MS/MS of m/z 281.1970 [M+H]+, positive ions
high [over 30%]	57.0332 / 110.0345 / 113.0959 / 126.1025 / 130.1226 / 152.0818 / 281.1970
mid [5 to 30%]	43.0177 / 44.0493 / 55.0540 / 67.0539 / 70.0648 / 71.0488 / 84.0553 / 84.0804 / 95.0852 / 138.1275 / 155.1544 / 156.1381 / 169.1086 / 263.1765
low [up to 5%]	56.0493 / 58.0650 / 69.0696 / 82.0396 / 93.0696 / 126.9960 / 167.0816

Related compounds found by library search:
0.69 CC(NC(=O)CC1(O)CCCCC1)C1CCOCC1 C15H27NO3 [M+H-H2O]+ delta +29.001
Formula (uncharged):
C14H24N4O2
IHD?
5
Groups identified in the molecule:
urea, pyrazole
SMILES:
CC(NC(=O)Nc1ccn(C(C)C)n1)C1CCCCO1
Instrument:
Orbitrap ID-X
Energy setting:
merged NCE 20/30/60
